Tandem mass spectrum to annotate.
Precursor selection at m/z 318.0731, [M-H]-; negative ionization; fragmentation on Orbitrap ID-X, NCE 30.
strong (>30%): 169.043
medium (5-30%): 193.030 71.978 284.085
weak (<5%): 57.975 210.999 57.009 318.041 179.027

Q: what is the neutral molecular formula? C15H17N3OS2. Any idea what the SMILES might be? c1cccc(CNC(=S)NNC(=O)c2csc(CC)c2)c1.
